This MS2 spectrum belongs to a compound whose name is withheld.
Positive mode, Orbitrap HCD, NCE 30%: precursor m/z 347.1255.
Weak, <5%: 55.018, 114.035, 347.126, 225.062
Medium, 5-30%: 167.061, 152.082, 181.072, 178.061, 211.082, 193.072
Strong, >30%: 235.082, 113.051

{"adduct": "[M+H]+", "formula": "C15H15FN6O3", "smiles": "Cn1c(=O)c2c(ncn2CCC(=O)Nc2ccncc2F)n(C)c1=O"}
